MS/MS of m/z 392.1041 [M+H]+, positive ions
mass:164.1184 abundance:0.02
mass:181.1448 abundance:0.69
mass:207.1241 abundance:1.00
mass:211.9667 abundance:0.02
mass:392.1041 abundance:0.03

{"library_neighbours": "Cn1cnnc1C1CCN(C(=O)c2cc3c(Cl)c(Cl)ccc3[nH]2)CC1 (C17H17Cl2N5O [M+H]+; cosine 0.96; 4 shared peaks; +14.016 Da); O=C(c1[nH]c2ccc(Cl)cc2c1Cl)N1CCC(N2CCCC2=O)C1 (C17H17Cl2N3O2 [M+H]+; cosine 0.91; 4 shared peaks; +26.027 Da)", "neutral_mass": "391.0967", "formula": "C18H19Cl2N5O", "groups": "amide; benzene ring; indole; piperidine; aryl chloride", "smiles": "O=C(c1cc2c(Cl)c(Cl)ccc2[nH]1)N1CCC(c2nncn2CC)CC1", "instrument": "Orbitrap ID-X", "collision_energy": "NCE 30%"}
